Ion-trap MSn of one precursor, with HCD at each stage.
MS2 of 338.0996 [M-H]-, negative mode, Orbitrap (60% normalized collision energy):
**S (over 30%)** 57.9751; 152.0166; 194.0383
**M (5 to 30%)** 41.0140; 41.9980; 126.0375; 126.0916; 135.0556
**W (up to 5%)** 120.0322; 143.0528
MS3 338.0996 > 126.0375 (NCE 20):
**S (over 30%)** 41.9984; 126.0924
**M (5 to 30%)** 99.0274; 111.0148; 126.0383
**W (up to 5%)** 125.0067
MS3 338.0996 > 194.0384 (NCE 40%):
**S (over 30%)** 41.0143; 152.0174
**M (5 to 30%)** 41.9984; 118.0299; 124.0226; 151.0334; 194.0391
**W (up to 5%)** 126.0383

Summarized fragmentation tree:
C15H20N3O2S2- -(C9H12N2O2S)-> C6H8NS-
Formula:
C15H21N3O2S2
Enter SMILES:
Cc1sc(NC(=S)NC(=O)C2CCCCC2)c(C(N)=O)c1C
